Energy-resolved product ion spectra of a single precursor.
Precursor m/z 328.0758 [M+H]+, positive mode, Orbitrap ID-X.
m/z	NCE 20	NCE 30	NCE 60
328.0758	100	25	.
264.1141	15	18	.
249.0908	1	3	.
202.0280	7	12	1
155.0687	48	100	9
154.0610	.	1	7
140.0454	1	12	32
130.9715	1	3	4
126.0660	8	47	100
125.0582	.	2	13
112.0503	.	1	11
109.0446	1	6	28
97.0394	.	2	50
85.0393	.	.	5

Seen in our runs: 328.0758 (C13H15FN3O4S+) tops the low-energy scan, 126.0660 (C5H8N3O+) tops the high-energy scan.
1. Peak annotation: 202.0280 C6H8N3O3S+, 155.0687 C6H9N3O2+, 140.0454 C5H6N3O2+, 126.0660 C5H8N3O+, 125.0582 C5H7N3O+, 112.0503 C4H6N3O+, 109.0446 C7H6F+, 97.0394 C4H5N2O+
2. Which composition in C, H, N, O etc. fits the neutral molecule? C13H14FN3O4S
3. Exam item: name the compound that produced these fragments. N-(2,4-dimethoxypyrimidin-5-yl)-1-(2-fluorophenyl)methanesulfonamide
4. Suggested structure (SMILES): COc1ncc(NS(=O)(=O)Cc2ccccc2F)c(OC)n1
